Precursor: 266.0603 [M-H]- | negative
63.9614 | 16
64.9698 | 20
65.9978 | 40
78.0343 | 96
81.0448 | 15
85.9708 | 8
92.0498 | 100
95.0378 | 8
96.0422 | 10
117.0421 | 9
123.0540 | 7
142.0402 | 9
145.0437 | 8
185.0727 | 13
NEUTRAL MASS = 267.0678
FORMULA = C11H13N3O3S
FRAGMENTS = 145.0437 C5H9N2OS-, 95.0378 C5H5NO-, 92.0498 C6H6N-, 78.0343 C5H4N-, 64.9698 HO2S-, 63.9614 O2S-
GROUPS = sulfonamide; pyridine
SMILES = Cc1noc(C)c1S(=O)(=O)NCc1ccncc1
INSTRUMENT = Bruker timsTOF Pro 2
COLLISION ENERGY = 60 eV
CCS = 157.2
